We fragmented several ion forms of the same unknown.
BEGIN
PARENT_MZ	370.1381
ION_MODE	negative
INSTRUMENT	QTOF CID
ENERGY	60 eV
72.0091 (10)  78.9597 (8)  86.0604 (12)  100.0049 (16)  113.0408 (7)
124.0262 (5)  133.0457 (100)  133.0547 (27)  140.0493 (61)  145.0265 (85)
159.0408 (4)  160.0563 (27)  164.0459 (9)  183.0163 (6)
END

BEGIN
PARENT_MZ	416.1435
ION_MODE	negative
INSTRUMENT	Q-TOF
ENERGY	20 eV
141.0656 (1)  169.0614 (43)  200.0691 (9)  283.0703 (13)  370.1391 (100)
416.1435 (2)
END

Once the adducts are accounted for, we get 371.1454 from 370.1381 as [M-H]-, 371.1453 from 416.1435 as [M+HCOO]-.
1. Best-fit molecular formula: C17H20F3N3O3
2. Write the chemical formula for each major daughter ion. from the [M+HCOO]- precursor, 370.1391 C17H19F3N3O3-, 283.0703 C13H10F3N2O2-, 200.0691 C10H9F3N-, 169.0614 C7H9N2O3-
3. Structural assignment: O=C(NCC(=O)N1CCOCC1)NC1CC1c1ccccc1C(F)(F)F
